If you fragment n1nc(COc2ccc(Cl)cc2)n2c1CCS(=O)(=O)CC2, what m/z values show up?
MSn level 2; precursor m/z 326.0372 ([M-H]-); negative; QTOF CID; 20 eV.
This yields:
90.9860, 274 [C2H3O2S-]
126.9955, 1000 [C6H4ClO-]
198.0344, 89 [C7H8N3O2S-]
234.0439, 301 [C11H9ClN3O-]
260.0600, 419 [C13H11ClN3O-]
262.0769, 63 [C13H13ClN3O-]
290.0585, 32 [C13H12N3O3S-]
326.0364, 896 [C13H13ClN3O3S-]
Collision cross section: 183.8
